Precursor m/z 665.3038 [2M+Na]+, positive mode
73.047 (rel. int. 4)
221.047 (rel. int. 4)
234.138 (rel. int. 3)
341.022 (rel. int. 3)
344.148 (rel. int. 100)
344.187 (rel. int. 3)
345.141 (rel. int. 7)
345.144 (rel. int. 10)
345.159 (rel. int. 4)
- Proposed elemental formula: C17H23NO5
- What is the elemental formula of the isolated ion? C34H46N2NaO10+
- Calculate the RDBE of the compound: 7
- What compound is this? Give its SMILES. COc1ccccc1CC(C)CC(=O)N1CCOC(C(=O)O)C1
- Instrument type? Bruker timsTOF Pro 2
- CE: 60 eV
- Collision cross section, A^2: 238.4
